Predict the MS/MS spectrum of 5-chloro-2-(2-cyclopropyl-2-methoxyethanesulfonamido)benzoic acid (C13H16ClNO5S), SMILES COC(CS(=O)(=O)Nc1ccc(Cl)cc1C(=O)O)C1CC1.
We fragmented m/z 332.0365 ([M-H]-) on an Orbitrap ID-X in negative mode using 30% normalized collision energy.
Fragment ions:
• 256.0204 — 100 C11H11ClNO2S-
• 170.0016 — 26 C7H5ClNO2-
• 125.0040 — 15
• 126.0119 — 8 C6H5ClN-
• 188.9658 — 6
• 332.0359 — 4 C13H15ClNO5S-
